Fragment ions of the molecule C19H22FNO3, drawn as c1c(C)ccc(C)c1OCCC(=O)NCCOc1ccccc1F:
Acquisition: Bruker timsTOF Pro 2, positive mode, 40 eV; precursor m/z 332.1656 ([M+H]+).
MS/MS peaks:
peaks <- data.frame(mz = c(135.081, 105.070, 139.056, 98.060, 156.083, 91.055, 109.045, 177.092, 107.086, 70.029, 111.061, 123.081, 79.055, 210.092, 77.039, 103.055, 182.062, 119.050, 137.040, 111.024),
  intensity = c(100, 66, 36, 27, 13, 12, 11, 11, 10, 10, 8, 6, 6, 6, 4, 4, 3, 3, 2, 2))
